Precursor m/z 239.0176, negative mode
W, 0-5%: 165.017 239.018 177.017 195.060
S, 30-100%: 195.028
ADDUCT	[M-H]-
NEUTRAL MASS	240.0256
FORMULA	C11H9FO3S
RDBE	7
SMILES	c1ccc(F)c2c(COC)c(C(=O)O)sc12
INSTRUMENT	Orbitrap ID-X
COLLISION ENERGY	NCE 15%
